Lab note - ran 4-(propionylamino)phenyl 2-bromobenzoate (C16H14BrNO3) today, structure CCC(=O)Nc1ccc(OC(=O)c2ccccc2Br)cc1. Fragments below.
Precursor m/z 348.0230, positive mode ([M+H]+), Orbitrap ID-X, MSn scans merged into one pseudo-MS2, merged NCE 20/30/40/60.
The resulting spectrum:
(182.9438, 999) / (76.0306, 457) / (75.0228, 208) / (172.9594, 171) / (348.0229, 171) / (94.0410, 164) / (154.9489, 76) / (50.0151, 71)
